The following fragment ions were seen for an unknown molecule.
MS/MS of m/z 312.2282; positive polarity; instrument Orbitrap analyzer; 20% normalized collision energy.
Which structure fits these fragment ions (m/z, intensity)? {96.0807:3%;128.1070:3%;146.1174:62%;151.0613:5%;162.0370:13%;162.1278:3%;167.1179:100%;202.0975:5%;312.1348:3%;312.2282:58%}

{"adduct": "[M+H]+", "neutral_mass": "311.2209", "precursor_ion": "C16H30N3O3+", "fragments": "167.1179 C9H15N2O+, 146.1174 C7H16NO2+, 96.0807 C6H10N+", "formula": "C16H29N3O3", "rdbe": "4", "groups": "alcohol; methoxy; tertiary amine; urea; piperidine", "smiles": "COCC1(O)CCN(C(=O)NC2CCN(C3CC3)CC2)CC1"}
